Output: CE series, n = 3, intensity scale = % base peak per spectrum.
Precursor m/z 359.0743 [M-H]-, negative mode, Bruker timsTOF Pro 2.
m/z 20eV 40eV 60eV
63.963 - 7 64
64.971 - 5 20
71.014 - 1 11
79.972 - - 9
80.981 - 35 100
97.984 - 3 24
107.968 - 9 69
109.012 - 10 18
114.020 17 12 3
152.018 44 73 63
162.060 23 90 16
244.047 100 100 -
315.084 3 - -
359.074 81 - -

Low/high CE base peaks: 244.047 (C10H14NO2S2-) / 80.981 (C4HS-).
Formula	C14H20N2O5S2
Smiles	CC1CCN(S(=O)(=O)c2ccc(C(=O)NC(C)C(=O)O)s2)CC1
